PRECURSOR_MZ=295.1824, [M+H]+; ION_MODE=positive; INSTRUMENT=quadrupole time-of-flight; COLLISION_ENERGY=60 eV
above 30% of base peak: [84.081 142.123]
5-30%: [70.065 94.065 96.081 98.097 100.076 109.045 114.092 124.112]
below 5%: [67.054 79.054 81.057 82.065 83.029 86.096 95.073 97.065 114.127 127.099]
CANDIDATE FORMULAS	C17H27O2P (+0.9 ppm), C16H23FN2O2 (+2.6 ppm), C14H28FO3P (-3.0 ppm), C19H22N2O (+6.5 ppm); 14 CHNOPSFCl formulas within 10 ppm
FORMULA	C16H23FN2O2
PRECURSOR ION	C16H24FN2O2+
DIAGNOSTIC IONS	109.045 = fluorobenzyl, 100.076 = methylene-morpholinium
SMILES	CC1CN(C(C)C(=O)NCc2ccccc2F)CC(C)O1
